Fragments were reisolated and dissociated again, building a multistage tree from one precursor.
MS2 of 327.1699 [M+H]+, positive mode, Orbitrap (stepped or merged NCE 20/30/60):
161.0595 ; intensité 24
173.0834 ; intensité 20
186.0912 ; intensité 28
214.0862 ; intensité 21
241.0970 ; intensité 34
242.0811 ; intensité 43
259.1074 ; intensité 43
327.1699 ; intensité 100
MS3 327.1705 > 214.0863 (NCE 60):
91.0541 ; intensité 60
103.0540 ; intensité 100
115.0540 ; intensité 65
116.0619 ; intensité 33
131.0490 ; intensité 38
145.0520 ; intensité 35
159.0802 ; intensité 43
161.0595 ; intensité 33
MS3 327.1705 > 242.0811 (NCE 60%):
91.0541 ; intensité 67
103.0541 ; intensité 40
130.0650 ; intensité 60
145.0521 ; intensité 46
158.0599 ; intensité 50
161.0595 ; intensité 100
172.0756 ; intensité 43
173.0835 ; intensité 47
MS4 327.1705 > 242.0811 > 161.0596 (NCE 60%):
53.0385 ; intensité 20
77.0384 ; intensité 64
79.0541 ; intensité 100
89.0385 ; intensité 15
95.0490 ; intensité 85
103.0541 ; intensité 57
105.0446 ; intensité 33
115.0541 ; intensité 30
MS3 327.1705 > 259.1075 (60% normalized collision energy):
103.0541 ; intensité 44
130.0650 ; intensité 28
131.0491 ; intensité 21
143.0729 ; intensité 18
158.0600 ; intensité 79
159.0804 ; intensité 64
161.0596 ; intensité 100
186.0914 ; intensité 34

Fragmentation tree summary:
C19H23N2O3+ -(C6H11NO)-> C13H12NO2+
C19H23N2O3+ -(C5H11N)-> C14H12NO3+
C19H23N2O3+ -(C5H8)-> C14H15N2O3+
Suggest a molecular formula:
C19H22N2O3
Deduced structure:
CC1Cc2cc(-c3cc(CC(=O)NC4CCCC4)no3)ccc2O1
State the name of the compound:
N-cyclopentyl-2-(5-(2-methyl-2,3-dihydrobenzofuran-5-yl)isoxazol-3-yl)acetamide
